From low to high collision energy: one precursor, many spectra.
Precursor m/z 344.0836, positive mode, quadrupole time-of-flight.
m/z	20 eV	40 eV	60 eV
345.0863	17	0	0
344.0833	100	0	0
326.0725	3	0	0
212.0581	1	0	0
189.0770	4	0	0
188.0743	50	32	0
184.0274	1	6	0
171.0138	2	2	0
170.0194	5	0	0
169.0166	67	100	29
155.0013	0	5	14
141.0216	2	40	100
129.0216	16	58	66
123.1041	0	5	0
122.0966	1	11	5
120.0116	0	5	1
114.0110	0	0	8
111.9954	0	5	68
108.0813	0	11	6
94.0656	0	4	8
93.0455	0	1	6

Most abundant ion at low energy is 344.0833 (C14H19ClN3O3S+); at high energy it is 141.0216 (C6H6ClN2+).
{"adduct": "[M+H]+", "fragments": "188.0743 C8H14NO2S+, 169.0166 C7H6ClN2O+, 155.0013 C6H4ClN2O+, 141.0216 C6H6ClN2+, 129.0216 C5H6ClN2+, 122.0966 C8H12N+, 111.9954 C5H3ClN+, 108.0813 C7H10N+", "formula": "C14H18ClN3O3S", "smiles": "O=C(CN1CCS(=O)(=O)CC1C1CC1)Nc1ccc(Cl)cn1", "name": "N-(5-chloropyridin-2-yl)-2-(3-cyclopropyl-1,1-dioxo-1lambda6-thiomorpholin-4-yl)acetamide"}
